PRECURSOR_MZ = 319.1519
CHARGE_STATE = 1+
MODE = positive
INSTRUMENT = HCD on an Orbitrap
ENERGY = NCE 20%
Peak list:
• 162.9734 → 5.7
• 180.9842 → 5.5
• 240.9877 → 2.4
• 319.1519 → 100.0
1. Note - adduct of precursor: [M+Na]+
2. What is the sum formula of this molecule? C16H24O5
3. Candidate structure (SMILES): C=CC1(C)CC(O)C(C(=C)C(=O)OC)C(O)C1C(=C)CO
4. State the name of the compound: METHYL 2-[4-ETHENYL-2,6-DIHYDROXY-3-(3-HYDROXYPROP-1-EN-2-YL)-4-METHYLCYCLOHEXYL]PROP-2-ENOATE
5. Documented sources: Centaurea aspera
